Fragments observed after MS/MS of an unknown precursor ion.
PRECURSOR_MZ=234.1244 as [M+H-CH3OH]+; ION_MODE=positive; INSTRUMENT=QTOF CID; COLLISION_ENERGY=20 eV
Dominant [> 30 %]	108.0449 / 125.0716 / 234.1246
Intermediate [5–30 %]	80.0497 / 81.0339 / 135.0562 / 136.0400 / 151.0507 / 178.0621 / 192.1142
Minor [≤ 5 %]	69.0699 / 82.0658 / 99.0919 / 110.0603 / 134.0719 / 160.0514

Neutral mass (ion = [M+H-CH3OH]+): 234.1244 + 31.0189 = 265.1433 Da.
Filtering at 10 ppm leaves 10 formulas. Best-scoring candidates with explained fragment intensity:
C13H19N3O3 +2.6 ppm, 100%
C8H20ClN7O +5.9 ppm, 64%
C7H20N7O2P +6.5 ppm, 87%
The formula C13H19N3O3 best accounts for the observed fragments, at +2.6 ppm and RDBE 6.
Consistent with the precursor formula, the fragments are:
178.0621 C8H8N3O2+, loss of butene (C4H8)
135.0562 C7H7N2O+, loss of C5H9NO
125.0716 C6H9N2O+, loss of C6H7NO
108.0449 C6H6NO+, loss of C6H10N2O
80.0497 C5H6N+, loss of C7H10N2O2
Proposed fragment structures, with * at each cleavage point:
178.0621 *Cc1ccc(CNc2nnc(*)o2)o1
125.0716 *c1nnc(C(C)(C)C)o1
108.0449 *Cc1ccc(CN*)o1
In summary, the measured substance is COCc1ccc(CNc2nnc(C(C)(C)C)o2)o1, of composition C13H19N3O3.
